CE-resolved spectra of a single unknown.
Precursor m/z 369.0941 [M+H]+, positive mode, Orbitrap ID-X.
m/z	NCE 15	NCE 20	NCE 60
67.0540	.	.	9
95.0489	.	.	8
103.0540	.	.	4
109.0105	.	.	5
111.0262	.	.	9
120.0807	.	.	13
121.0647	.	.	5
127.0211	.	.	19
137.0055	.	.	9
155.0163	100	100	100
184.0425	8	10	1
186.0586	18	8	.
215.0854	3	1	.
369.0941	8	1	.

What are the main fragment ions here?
186.0586 C8H12NO2S+; 184.0425 C8H10NO2S+; 155.0163 C7H7O2S+; 127.0211 C6H7OS+
What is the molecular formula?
C16H20N2O4S2
SMILES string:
Cc1sc(C(=O)O)cc1CN(C)C(C)c1ccc(S(N)(=O)=O)cc1
